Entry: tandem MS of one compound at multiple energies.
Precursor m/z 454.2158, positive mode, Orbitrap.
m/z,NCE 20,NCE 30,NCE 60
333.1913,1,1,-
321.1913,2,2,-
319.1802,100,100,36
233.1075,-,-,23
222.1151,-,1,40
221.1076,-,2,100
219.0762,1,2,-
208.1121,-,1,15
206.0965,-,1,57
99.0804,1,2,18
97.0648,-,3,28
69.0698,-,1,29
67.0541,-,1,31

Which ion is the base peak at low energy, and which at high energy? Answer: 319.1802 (C21H23N2O+) and 221.1076 (C15H13N2+), respectively.
adduct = [M+H]+
formula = C25H31N3O3S
smiles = O=S1(=O)CCN(Cc2cc(NCC3CCOCC3)c3[nH]c(-c4ccccc4)cc3c2)CC1
